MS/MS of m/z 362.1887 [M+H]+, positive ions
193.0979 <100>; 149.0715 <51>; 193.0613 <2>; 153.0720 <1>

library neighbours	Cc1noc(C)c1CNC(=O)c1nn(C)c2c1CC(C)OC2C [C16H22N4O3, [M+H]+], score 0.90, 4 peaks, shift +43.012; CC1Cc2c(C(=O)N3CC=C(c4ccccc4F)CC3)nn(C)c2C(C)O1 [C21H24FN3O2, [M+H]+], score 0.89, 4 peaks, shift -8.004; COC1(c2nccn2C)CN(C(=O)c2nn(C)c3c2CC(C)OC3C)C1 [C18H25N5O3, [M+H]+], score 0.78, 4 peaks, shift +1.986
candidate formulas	C13H30Cl2FN5O (+0.8 ppm), C19H24FN3O3 (+3.5 ppm), C15H30ClF2NO4 (-4.8 ppm), C9H28FN9OS2 (-7.8 ppm), C11H23F4N7O2 (-9.7 ppm); 57 CHNOPSFCl formulas within 10 ppm
formula	C19H24FN3O3
smiles	COc1cccc(CCNC(=O)c2nn(C)c3c2CC(C)OC3C)c1F
instrument	Bruker timsTOF Pro 2
collision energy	40 eV
ccs	180.9
